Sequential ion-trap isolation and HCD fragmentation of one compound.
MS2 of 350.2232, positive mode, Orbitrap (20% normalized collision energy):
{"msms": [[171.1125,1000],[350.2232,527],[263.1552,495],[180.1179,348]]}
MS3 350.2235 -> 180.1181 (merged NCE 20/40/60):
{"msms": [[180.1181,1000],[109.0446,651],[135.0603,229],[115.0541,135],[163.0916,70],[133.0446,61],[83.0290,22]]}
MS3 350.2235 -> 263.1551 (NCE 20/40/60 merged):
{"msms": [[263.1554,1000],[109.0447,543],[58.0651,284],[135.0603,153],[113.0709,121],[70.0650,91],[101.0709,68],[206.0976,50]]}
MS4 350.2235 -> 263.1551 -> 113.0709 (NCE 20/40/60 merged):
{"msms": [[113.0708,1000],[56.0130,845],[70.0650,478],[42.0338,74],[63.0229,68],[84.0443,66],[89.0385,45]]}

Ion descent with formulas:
C19H29FN3O2+ -(C8H14N2O2)-> C11H15FN+
C19H29FN3O2+ -(C4H9NO)-> C15H20FN2O+ -(C10H11F)-> C5H9N2O+
How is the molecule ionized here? [M+H]+
Elemental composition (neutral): C19H28FN3O2
Putative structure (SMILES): CC(CN1CCOCC1)NC(=O)N1CCCC1Cc1ccc(F)cc1
